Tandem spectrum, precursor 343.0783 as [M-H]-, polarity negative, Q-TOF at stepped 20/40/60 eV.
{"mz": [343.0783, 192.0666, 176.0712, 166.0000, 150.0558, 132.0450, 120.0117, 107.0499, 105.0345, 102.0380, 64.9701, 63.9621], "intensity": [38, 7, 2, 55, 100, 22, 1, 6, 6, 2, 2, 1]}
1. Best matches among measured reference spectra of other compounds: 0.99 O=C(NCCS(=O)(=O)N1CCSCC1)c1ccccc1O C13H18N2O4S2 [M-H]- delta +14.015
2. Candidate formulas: C12H22FO6PS (-0.9 ppm), C14H20N2O4S2 (-2.5 ppm), C12H11F3N6O3 (+3.2 ppm), C14H20ClF3O2S (+9.0 ppm); 101 CHNOPSFCl formulas within 10 ppm
3. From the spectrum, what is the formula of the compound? C14H20N2O4S2
4. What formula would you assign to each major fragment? 166.0000 C4H8NO2S2-, 150.0558 C8H8NO2-, 132.0450 C8H6NO-, 107.0499 C7H7O-, 105.0345 C7H5O-
5. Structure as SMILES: Cc1ccc(C(=O)NCCS(=O)(=O)N2CCSCC2)c(O)c1
6. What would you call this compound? 2-hydroxy-4-methyl-N-[2-(thiomorpholine-4-sulfonyl)ethyl]benzamide
